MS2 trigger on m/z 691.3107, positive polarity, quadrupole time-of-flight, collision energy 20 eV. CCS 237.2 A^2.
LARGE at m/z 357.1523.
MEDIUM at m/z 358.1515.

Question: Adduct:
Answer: [2M+Na]+
Question: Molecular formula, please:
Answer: C14H21F3N4O2
Question: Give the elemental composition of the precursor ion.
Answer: C28H42F6N8NaO4+
